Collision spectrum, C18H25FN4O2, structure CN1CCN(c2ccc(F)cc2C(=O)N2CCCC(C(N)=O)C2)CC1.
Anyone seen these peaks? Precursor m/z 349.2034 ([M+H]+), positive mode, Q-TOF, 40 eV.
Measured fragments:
Major (> 30 %)	86.0613 [C4H8NO+],178.0674 [C10H9FNO+],203.0988 [C12H12FN2+],192.0835 [C11H11FNO+],221.1097 [C12H14FN2O+],150.0723 [C9H9FN+]
Moderate (5–30 %)	164.0523 [C9H7FNO+],162.0722 [C10H9FN+],164.0881 [C10H11FN+],176.0882 [C11H11FN+],176.0399 [C9H5FN2O+],175.0334,206.0856 [C11H11FN2O+],148.0570 [C9H7FN+],135.0499 [C8H6FN+],193.1145 [C11H14FN2+],190.0669 [C11H9FNO+]
Minor (≤ 5 %)	136.0568 [C8H7FN+],204.0309,177.0301
CCS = 176.4
